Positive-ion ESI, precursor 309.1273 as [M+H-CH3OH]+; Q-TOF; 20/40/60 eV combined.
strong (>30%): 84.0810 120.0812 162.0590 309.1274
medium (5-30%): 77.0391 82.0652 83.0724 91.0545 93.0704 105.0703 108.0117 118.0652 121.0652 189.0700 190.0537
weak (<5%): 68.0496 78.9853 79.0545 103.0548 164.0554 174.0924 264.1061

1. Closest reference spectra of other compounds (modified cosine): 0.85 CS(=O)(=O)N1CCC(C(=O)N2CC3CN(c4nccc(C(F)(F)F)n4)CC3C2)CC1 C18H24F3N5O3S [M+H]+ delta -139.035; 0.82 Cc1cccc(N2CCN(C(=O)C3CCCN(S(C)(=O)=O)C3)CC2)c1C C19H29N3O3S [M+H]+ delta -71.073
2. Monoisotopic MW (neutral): 340.1457
3. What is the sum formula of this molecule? C16H24N2O4S
4. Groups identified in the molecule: amide, methoxy, sulfonamide, benzene ring, piperidine
5. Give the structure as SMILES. COCc1ccccc1CNC(=O)C1CCN(S(C)(=O)=O)CC1
6. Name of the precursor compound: 1-methanesulfonyl-N-{[2-(methoxymethyl)phenyl]methyl}piperidine-4-carboxamide
